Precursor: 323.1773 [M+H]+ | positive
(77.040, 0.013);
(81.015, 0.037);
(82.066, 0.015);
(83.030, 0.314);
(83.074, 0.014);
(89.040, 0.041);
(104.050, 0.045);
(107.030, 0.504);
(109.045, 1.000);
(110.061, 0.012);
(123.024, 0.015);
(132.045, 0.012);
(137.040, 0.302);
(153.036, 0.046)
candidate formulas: C17H23FN2O3 (+2.3 ppm), C11H24FN6O2P (+5.5 ppm), C12H23F5N2O2 (+6.4 ppm), C15H31O3PS (-9.7 ppm); 29 CHNOPSFCl formulas within 10 ppm
formula: C17H23FN2O3
smiles: CC(C)OCc1cc(C(=O)NC2CCC(=O)NC2C)ccc1F
name: 4-fluoro-N-(2-methyl-6-oxopiperidin-3-yl)-3-[(propan-2-yloxy)methyl]benzamide
instrument: Bruker timsTOF Pro 2
collision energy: 60 eV
ccs: 186.6
